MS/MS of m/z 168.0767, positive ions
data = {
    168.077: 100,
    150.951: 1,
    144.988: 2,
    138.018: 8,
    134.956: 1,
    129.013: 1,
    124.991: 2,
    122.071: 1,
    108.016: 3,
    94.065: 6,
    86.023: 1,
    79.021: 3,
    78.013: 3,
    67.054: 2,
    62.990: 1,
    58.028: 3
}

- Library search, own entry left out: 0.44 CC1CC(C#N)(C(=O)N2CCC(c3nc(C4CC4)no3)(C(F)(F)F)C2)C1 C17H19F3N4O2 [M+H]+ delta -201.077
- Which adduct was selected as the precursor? [M+H]+
- Composition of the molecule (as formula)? C7H9N3O2
- Write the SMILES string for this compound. O=C(O)Cn1cc(C2CC2)nn1
- Identity: 2-(4-cyclopropyl-1H-1,2,3-triazol-1-yl)acetic acid
- Which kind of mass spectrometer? Orbitrap ID-X
- Collision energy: NCE 15
